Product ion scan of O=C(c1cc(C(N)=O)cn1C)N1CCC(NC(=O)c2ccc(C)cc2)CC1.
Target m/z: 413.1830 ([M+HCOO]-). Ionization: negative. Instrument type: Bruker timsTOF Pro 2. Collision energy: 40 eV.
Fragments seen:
- 367.1777 | 100 C20H23N4O3-
- 188.1081 | 22 C12H14NO-
- 134.0603 | 9 C8H8NO-
- 166.0601 | 7
- 123.0564 | 5 C6H7N2O-
- 133.0646 | 5 C9H9O-
- 160.0770 | 3 C10H10NO-
- 133.0723 | 2
